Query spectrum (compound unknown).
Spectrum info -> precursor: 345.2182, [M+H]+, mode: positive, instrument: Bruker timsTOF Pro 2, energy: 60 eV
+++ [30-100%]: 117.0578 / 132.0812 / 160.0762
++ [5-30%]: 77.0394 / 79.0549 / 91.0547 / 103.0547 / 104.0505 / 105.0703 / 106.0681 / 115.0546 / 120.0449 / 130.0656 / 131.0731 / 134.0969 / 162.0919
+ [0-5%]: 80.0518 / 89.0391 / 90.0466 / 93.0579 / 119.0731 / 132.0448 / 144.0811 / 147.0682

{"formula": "C20H28N2O3", "smiles": "Cc1nc(C2CC2)ccc1C(=O)N1CC(C)OC2(CCOC(C)C2)C1"}
